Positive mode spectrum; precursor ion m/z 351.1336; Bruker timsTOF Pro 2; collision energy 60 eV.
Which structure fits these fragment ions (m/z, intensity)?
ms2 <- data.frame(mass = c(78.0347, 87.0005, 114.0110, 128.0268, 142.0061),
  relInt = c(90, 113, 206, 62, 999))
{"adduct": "[M+H]+", "formula": "C15H19ClN6O2", "smiles": "Cn1cc(Cl)cc1C(=O)N1CCC(n2cnc(C(N)=O)c2N)CC1", "name": "5-amino-1-[1-(4-chloro-1-methyl-1H-pyrrole-2-carbonyl)piperidin-4-yl]-1H-imidazole-4-carboxamide"}
